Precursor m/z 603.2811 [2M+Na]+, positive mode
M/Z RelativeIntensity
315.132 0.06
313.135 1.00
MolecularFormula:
C16H22N2OS
Major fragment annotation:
313.135 C16H22N2NaOS+
Which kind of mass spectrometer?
Bruker timsTOF Pro 2
CE:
40 eV
Collision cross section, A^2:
242.8
